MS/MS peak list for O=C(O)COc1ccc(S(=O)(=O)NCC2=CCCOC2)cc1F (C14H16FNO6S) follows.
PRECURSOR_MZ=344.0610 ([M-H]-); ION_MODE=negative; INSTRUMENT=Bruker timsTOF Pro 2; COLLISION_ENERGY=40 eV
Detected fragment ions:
minor [≤ 5 %] at m/z 172.009, 266.050 [C12H12NO4S-].
moderate [5–30 %] at m/z 110.016, 125.028, 126.012, 173.979 [C6H3FO3S-], 188.990 [C6H4FNO3S-].
major [> 30 %] at m/z 111.024, 256.045 [C11H11FNO3S-], 286.055 [C12H13FNO4S-].
CCS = 181.3
